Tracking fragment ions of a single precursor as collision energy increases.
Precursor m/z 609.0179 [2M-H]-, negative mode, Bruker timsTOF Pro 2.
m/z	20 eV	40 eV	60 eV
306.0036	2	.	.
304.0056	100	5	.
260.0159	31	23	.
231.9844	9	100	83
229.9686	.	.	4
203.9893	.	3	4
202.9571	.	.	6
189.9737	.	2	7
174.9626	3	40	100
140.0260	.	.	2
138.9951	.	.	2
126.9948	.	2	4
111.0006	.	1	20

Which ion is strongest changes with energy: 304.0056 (C11H11ClNO5S-) at the low end, 174.9626 (C6H4ClO2S-) at the high end.
1. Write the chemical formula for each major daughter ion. 304.0056 C11H11ClNO5S-; 260.0159 C10H11ClNO3S-; 231.9844 C8H7ClNO3S-; 174.9626 C6H4ClO2S-; 111.0006 C6H4Cl-
2. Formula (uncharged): C11H12ClNO5S
3. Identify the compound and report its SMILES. O=C(O)c1ccc(S(=O)(=O)N2CCC2CO)cc1Cl
